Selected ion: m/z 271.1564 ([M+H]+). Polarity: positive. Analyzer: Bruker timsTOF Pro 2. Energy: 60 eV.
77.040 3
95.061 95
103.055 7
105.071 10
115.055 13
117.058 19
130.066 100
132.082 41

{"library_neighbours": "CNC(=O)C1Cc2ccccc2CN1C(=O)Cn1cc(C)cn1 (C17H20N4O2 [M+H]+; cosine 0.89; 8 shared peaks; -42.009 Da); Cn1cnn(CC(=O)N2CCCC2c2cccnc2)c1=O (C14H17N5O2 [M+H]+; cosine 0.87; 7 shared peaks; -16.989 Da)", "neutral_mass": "270.1481", "candidate_formulas": "C13H23N2O2P (-2.2 ppm), C15H18N4O (+3.9 ppm), C7H22N6O3S (+6.3 ppm); 16 CHNOPSFCl formulas within 10 ppm", "formula": "C15H18N4O", "fragments": "132.082 C9H10N+; 130.066 C9H8N+; 117.058 C8H7N+; 115.055 C9H7+; 105.071 C8H9+; 103.055 C8H7+; 95.061 C5H7N2+", "smiles": "Cc1c[nH]nc1CN1Cc2ccccc2CC1C(N)=O"}
